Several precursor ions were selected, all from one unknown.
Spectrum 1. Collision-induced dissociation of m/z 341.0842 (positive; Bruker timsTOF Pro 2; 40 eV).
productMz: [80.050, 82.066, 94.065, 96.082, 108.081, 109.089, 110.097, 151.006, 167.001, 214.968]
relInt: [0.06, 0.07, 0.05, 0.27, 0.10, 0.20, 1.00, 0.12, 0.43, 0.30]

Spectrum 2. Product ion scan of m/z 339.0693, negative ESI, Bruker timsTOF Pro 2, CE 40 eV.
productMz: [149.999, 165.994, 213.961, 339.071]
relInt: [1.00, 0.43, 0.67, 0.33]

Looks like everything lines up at 340.0769 from 341.0842 as [M+H]+; 340.0766 from 339.0693 as [M-H]- neutral.
{"formula": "C14H17ClN4O2S", "fragments": "from the [M+H]+ precursor, 214.968 C7H4ClN2O2S+; 151.006 C7H4ClN2+; 110.097 C7H12N+; 109.089 C7H11N+; 96.082 C6H10N+", "smiles": "O=S(=O)(c1c[nH]c2ncc(Cl)cc12)N1CCC2(CCCN2)C1", "name": "7-({5-chloro-1H-pyrrolo[2,3-b]pyridin-3-yl}sulfonyl)-1,7-diazaspiro[4.4]nonane"}
